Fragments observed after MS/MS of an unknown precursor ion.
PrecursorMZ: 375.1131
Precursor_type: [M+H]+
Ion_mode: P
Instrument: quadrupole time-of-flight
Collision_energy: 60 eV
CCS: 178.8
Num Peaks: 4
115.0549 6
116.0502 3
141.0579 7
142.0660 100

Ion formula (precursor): C17H19N4O4S+. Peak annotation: 142.0660 C10H8N+. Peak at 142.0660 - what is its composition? C10H8N+. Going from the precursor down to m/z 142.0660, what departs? C7H11N3O4S. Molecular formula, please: C17H18N4O4S. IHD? 11. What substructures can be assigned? sulfonamide; benzene ring; pyridine; morpholine. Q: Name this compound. 8-({[2-(5-methyl-1,3,4-oxadiazol-2-yl)morpholin-4-yl]sulfonyl}methyl)quinoline. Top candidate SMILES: C1CN(S(=O)(=O)Cc2cccc3cccnc23)CC(c2nnc(C)o2)O1.
